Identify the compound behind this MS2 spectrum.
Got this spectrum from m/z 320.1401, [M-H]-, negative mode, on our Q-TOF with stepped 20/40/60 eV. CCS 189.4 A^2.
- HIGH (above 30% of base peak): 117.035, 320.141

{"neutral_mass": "321.1477", "formula": "C19H19N3O2", "smiles": "O=C(Nc1ccc(N2CCCCC2)nc1)c1cc2ccccc2o1"}
